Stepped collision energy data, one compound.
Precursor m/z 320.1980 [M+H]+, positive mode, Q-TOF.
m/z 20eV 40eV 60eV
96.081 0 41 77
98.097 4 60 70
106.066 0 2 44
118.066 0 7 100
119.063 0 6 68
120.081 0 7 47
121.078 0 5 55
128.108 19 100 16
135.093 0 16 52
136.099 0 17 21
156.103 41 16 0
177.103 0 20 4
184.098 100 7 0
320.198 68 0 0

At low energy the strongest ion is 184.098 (C9H14NO3+), but at high energy 118.066 (C8H8N+) outgrows it.
Which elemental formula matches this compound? C17H25N3O3. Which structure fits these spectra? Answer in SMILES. CCc1cnccc1CNC(=O)CN1CCCCC(OC)C1=O.
